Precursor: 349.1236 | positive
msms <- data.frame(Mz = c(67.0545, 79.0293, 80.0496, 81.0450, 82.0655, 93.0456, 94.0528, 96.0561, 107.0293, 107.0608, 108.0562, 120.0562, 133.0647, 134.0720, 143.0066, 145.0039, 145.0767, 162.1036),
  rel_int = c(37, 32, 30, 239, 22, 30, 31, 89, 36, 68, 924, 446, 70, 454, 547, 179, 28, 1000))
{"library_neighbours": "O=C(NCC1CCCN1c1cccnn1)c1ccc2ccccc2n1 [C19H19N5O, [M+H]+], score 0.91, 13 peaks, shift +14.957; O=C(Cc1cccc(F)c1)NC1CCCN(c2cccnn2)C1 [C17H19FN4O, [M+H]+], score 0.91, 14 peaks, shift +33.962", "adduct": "[M+H]+", "formula": "C17H18ClFN4O", "precursor_ion": "C17H19ClFN4O+", "fragments": "143.0066 C7H5ClF+, 108.0562 C5H6N3+, 107.0608 C6H7N2+, 96.0561 C4H6N3+, 81.0450 C4H5N2+", "rdbe": "10", "name": "2-(2-chloro-4-fluorophenyl)-N-{[1-(pyridazin-3-yl)pyrrolidin-2-yl]methyl}acetamide", "smiles": "C(NC(=O)Cc1ccc(F)cc1Cl)C1CCCN1c1cccnn1", "instrument": "Bruker timsTOF Pro 2", "collision_energy": "60 eV", "ccs": "178.8"}
